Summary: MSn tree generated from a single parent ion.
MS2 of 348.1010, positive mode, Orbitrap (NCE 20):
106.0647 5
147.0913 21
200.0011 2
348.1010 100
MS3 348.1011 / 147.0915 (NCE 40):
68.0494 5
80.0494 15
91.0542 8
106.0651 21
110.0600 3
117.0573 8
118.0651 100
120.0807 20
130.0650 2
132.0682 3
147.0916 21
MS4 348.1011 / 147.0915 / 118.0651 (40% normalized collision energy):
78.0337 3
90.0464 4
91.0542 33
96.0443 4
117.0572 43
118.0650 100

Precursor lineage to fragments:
C16H18N3O4S+, minus C7H7NO4S gives C9H11N2+, minus CH3N gives C8H8N+
Precursor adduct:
[M+H]+
So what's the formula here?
C16H17N3O4S
Which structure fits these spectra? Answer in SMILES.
Cc1cccc([N+](=O)[O-])c1S(=O)(=O)N1CCC(c2ccccn2)C1
